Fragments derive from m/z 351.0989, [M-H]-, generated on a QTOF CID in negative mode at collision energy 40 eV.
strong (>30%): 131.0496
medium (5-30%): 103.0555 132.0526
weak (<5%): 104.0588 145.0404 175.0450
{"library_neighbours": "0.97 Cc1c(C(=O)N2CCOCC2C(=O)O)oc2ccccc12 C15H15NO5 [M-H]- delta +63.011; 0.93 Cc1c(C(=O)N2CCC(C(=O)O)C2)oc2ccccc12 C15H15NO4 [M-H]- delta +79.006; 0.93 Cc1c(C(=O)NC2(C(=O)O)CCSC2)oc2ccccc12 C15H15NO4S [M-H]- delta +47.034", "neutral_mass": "352.1059", "formula": "C19H16N2O5", "smiles": "c1cccc(C(N)=O)c1NC(=O)COC(=O)c1oc2ccccc2c1C"}
